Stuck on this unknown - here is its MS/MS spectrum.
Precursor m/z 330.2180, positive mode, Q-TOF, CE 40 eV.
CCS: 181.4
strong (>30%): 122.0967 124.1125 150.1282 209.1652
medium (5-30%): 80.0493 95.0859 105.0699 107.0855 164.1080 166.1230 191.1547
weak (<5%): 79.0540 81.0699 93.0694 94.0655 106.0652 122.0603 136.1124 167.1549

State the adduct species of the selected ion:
[M+H]+
Neutral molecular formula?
C19H27N3O2
Deduced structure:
CC(=O)N1CC2CCCC(NC(C)C(=O)Nc3ccccc3)C2C1
Identified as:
2-[(2-acetyl-octahydro-1H-isoindol-4-yl)amino]-N-phenylpropanamide
